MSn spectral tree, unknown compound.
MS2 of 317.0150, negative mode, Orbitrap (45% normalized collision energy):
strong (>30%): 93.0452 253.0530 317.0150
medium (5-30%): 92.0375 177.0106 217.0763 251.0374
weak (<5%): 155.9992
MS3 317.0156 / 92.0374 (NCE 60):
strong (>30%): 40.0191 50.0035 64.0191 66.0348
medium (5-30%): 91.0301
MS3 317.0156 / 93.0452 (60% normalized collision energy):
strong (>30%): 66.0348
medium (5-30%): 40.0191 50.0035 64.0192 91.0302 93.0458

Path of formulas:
C15H10ClN2O2S-, minus C10H6ClO2S gives C5H4N2-
C15H10ClN2O2S-, minus C10H5ClO2S gives C5H5N2-
Ionization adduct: [M-H]-
Based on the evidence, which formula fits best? C15H11ClN2O2S
Connectivity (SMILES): O=S(=O)(Nc1cccnc1)c1ccc(Cl)c2ccccc12
